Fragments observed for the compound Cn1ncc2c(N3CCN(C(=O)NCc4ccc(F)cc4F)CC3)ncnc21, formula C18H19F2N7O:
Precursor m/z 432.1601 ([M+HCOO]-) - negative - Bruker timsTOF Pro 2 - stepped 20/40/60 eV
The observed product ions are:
masses: [148.063, 162.079, 217.121, 386.155]
heights: [19, 2, 100, 42]
annotation: ["C6H6N5-", "C7H8N5-", "C10H13N6-", "C18H18F2N7O-"]
CCS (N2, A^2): 202.8
